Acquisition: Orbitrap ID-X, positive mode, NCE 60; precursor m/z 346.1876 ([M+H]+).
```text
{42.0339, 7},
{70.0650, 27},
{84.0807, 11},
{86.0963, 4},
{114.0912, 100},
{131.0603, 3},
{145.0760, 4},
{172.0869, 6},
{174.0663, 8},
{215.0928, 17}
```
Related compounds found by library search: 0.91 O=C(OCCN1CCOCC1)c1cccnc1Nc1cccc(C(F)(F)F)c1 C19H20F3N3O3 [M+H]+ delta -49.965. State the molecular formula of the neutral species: C17H23N5O3. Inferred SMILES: Cn1cc(-c2cc(CNC(=O)OCCN3CCOCC3)ccn2)cn1.
